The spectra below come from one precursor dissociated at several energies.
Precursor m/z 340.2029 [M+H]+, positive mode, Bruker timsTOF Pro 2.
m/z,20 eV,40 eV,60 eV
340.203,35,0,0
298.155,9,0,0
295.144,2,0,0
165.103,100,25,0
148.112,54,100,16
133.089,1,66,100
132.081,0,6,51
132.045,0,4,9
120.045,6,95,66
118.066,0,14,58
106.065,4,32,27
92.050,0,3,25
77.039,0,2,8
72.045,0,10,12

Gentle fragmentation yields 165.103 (C9H13N2O+) as the main ion, while stronger fragmentation makes 133.089 (C9H11N+) the main ion.
{"fragments": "165.103 C9H13N2O+; 148.112 C10H14N+; 133.089 C9H11N+; 132.081 C9H10N+; 120.045 C7H6NO+; 118.066 C8H8N+; 106.065 C7H8N+; 92.050 C6H6N+", "formula": "C20H25N3O2", "smiles": "CN(C)C(=O)c1ccc(NC(=O)CNc2ccccc2C(C)C)cc1"}
